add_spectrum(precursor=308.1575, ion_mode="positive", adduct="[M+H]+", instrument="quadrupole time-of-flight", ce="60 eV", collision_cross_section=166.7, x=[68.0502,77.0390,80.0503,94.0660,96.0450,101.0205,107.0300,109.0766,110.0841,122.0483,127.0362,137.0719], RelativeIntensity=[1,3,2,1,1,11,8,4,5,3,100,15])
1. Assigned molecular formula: C16H19F2N3O
2. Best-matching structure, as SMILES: CCN(Cc1c(F)cccc1F)C(=O)c1c(C)nn(C)c1C
